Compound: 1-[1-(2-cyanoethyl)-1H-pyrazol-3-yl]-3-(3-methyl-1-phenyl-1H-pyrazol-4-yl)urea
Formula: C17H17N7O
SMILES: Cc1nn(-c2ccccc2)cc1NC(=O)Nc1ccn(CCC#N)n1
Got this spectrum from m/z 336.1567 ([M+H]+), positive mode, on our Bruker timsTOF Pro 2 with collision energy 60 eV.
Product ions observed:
Dominant (over 30%): 77.039 [C6H5+]	84.056 [C3H6N3+]	97.040	104.050	128.050 [C9H6N+]	130.065	131.062	157.076 [C10H9N2+]	158.083 [C10H10N2+]
Intermediate (5 to 30%): 92.050	93.057	96.056 [C4H6N3+]	108.033	116.049	117.057	129.045	145.076 [C9H9N2+]	155.061 [C10H7N2+]	156.067 [C10H8N2+]	200.083 [C11H10N3O+]
